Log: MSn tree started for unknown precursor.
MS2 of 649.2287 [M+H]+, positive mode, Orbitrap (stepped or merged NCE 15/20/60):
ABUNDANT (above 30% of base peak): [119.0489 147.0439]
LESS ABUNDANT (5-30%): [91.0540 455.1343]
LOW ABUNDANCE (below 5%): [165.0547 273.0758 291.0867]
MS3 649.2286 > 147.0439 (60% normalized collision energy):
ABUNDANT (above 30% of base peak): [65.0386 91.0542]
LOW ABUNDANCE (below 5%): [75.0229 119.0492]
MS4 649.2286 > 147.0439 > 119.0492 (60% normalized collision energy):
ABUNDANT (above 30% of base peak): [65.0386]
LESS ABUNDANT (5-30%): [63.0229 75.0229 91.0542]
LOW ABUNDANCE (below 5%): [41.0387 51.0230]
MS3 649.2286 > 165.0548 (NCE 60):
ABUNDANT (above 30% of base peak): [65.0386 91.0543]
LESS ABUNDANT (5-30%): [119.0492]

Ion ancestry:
C35H37O12+ -(C26H30O10)-> C9H7O2+ -(CO)-> C8H7O+
C35H37O12+ -(C26H28O9)-> C9H9O3+
What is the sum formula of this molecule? C35H36O12
2D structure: CC1CC(OC2OC(COC(=O)C=Cc3ccc(O)cc3)C(OC(=O)C=Cc3ccc(O)cc3)C(O)C2O)Cc2cc(O)cc(O)c21
Exam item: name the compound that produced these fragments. feroxin B
